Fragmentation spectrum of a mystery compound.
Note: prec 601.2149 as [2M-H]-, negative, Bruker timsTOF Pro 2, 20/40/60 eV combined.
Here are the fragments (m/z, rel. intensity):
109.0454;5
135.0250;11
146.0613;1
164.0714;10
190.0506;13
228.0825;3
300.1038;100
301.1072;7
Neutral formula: C17H16FNO3. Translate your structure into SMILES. O=C(O)CCc1ccc(NC(=O)Cc2cccc(F)c2)cc1.
